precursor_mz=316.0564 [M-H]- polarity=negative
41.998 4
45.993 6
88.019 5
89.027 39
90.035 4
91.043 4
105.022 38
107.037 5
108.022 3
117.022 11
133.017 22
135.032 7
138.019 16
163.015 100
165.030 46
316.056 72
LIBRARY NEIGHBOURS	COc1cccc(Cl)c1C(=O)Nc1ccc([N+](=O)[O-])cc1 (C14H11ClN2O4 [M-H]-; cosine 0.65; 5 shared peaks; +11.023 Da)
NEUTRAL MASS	317.0648
FORMULA	C14H11N3O6
GROUPS	amide; phenol; nitro; benzene ring
SMILES	O=C(NN=Cc1ccc(O)c([N+](=O)[O-])c1)c1cc(O)cc(O)c1
NAME	Neuraminidase-IN-1
INSTRUMENT	Orbitrap ID-X, MSn scans merged into one pseudo-MS2
COLLISION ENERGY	merged NCE 20/30/40/60
